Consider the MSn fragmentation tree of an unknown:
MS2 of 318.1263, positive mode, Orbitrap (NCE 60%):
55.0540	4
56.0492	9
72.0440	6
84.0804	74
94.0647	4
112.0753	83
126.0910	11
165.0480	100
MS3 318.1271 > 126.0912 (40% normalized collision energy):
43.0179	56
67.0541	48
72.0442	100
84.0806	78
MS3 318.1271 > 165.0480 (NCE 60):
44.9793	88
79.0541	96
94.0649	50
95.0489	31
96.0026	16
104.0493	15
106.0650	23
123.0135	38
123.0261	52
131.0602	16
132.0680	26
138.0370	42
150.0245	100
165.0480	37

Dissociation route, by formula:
C16H20N3O2S+ -(C9H8N2OS)-> C7H12NO+
C16H20N3O2S+ -(C8H11NO2)-> C8H9N2S+
Adduct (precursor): [M+H]+. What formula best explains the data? C16H19N3O2S. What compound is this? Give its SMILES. CC(=O)N1CCC(C(=O)Nc2nc3c(C)cccc3s2)CC1. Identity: 1-acetyl-N-(4-methyl-1,3-benzothiazol-2-yl)piperidine-4-carboxamide.
